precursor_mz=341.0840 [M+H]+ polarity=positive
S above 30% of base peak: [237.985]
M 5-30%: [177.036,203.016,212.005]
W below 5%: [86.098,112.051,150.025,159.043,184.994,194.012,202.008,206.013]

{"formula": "C14H17ClN4O2S", "fragments": "237.985 C9H5ClN3OS+; 212.005 C8H7ClN3S+", "rdbe": "8", "smiles": "Clc1ccc(-c2ncc(NC(=O)NC(C)C(C)(C)O)cn2)s1", "instrument": "Bruker timsTOF Pro 2", "collision_energy": "40 eV", "ccs": "184.0"}
